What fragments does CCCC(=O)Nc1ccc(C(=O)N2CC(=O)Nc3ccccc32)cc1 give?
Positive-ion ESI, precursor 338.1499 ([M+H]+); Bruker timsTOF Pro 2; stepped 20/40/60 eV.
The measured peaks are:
92.050 20
120.045 100
121.029 3
190.087 82
310.157 4
338.150 22
CCS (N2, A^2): 187.5
